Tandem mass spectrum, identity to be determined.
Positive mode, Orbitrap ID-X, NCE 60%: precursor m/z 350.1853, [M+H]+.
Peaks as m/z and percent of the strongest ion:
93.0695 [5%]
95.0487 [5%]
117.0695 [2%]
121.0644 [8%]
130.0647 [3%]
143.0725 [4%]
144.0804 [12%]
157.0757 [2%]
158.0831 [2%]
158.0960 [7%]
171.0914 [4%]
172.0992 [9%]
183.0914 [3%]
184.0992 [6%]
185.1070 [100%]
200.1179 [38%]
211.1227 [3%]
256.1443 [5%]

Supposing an [M+H]+ ion, M works out to 350.1853 - 1.0073 = 349.1780 Da.
Candidates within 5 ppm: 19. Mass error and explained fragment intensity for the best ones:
C16H24ClN7 -0.4 ppm, 94%
C14H20FN9O +1.5 ppm, 100%
C21H23N3O2 -2.9 ppm, 100%
C17H19N9 +4.8 ppm, 92%
Result: C21H23N3O2 (-2.9 ppm, RDBE 12). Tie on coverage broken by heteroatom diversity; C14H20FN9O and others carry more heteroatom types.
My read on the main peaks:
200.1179 C12H14N3+, loss of C9H10O2
185.1070 C12H13N2+, loss of C9H11NO2
184.0992 C12H12N2+, loss of C9H12NO2
172.0992 C11H12N2+, loss of C10H12NO2
158.0960 C11H12N+, loss of C10H12N2O2
144.0804 C10H10N+, loss of C11H14N2O2
121.0644 C8H9O+, loss of C13H15N3O
Substructure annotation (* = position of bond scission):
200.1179 *NCCc1ccc(-c2cnn(C)c2)cc1
185.1070 *CCc1ccc(-c2cnn(C)c2)cc1
184.0992 *CCc1ccc(-c2cnn(C)c2)cc1
172.0992 *Cc1ccc(-c2cnn(C)c2)cc1
Hit: N-{2-[4-(1-methyl-1H-pyrazol-4-yl)phenyl]ethyl}-2-phenoxypropanamide, C21H23N3O2, c1cc(CCNC(=O)C(C)Oc2ccccc2)ccc1-c1cnn(C)c1
